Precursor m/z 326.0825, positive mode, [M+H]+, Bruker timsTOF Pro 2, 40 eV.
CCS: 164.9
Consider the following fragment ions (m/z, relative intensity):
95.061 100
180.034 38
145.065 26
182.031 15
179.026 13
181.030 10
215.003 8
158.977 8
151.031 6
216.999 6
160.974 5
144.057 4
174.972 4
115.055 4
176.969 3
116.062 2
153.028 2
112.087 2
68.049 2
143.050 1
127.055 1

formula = C15H17Cl2N3O
smiles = C1(NCc2cn(C)cn2)CCCOc2c1ccc(Cl)c2Cl
